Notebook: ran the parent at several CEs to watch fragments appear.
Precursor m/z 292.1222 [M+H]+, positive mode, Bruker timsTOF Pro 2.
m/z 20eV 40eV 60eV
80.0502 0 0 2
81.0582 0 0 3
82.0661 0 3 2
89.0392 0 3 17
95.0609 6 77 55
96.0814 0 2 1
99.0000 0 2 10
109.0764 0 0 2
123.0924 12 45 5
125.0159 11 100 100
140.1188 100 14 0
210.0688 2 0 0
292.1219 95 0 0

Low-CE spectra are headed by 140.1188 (C7H14N3+); high-CE spectra are headed by 125.0159 (C7H6Cl+).
FRAGMENTS: 140.1188 C7H14N3+, 125.0159 C7H6Cl+, 123.0924 C7H11N2+, 95.0609 C5H7N2+, 89.0392 C7H5+
FORMULA: C15H18ClN3O
SMILES: Cn1cc(CCCNC(=O)Cc2ccc(Cl)cc2)cn1
